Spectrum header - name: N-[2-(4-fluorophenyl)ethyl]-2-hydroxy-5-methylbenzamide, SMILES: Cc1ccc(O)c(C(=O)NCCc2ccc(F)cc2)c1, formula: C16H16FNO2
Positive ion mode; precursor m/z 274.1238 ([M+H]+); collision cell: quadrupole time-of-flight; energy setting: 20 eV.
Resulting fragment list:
mz <- c(274.124, 140.087, 135.045, 123.061, 121.102, 103.055)
intensity <- c(100, 6, 98, 33, 2, 2)
label <- c("C16H17FNO2+", "C8H11FN+", "C8H7O2+", "C8H8F+", NA, NA)
Collision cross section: 160.7
